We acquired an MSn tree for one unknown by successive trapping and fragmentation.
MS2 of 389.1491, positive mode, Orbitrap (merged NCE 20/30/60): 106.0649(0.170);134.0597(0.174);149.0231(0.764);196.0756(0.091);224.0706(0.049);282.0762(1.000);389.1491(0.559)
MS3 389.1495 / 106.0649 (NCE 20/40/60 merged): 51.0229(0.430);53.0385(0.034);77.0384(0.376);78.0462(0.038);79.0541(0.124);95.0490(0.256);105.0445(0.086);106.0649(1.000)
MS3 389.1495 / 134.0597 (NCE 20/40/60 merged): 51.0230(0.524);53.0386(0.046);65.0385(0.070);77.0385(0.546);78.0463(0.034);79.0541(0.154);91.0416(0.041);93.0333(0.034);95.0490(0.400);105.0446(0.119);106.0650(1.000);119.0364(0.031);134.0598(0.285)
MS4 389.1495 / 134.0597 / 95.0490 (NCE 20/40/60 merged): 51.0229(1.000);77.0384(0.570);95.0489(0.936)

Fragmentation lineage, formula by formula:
C23H21N2O4+, minus C16H13NO4 gives C7H8N+
C23H21N2O4+, minus C15H13NO3 gives C8H8NO+, minus C2HN gives C6H7O+
{"adduct": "[M+H]+", "formula": "C23H20N2O4", "smiles": "c12ccc(C(=O)Nc3cc(C(=O)N(C)c4ccccc4)ccc3C)cc1OCO2"}
